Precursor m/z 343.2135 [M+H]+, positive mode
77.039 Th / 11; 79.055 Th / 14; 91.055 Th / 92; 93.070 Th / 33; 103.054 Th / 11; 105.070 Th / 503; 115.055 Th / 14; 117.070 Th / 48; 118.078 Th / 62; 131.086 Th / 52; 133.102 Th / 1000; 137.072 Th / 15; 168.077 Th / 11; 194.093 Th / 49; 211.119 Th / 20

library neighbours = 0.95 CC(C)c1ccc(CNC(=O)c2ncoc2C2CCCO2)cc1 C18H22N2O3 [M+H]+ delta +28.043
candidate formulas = C19H26N4O2 (+1.9 ppm), C13H28F2N4O4 (-4.8 ppm), C12H23FN10O (+6.4 ppm), C16H32F2O3S (+6.4 ppm), C24H26N2 (-9.9 ppm); 35 CHNOPSFCl formulas within 10 ppm
formula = C19H26N4O2
fragments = 133.102 C10H13+, 105.070 C8H9+, 91.055 C7H7+
rdbe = 9
smiles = CC(C)c1ccc(CN2CCN(c3cc(=O)n(C)c(=O)[nH]3)CC2)cc1
instrument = Bruker timsTOF Pro 2
collision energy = 40 eV
ccs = 197.0
